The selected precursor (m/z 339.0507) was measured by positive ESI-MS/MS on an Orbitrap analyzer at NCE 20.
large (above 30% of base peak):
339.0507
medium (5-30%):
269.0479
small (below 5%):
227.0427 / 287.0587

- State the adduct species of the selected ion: [M+H]+
- Which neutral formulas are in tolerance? C16H10ClF3N2O (+0.1 ppm), C15H10F3N2O2P (+0.7 ppm), C9H19ClO9S (-1.2 ppm), C12H3FN10O2 (+2.9 ppm); 61 CHNOPSFCl formulas within 5 ppm
- State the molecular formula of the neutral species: C16H10ClF3N2O
- Key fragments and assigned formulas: 269.0479 C15H10ClN2O+
- Functional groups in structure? ketone; benzene ring; pyridine; imidazole; trifluoromethyl; aryl chloride
- What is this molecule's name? 1-[3-(4-chlorobenzyl)imidazo[1,5-a]pyridin-1-yl]-2,2,2-trifluoroethanone
- Translate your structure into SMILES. O=C(c1nc(Cc2ccc(Cl)cc2)n2ccccc12)C(F)(F)F
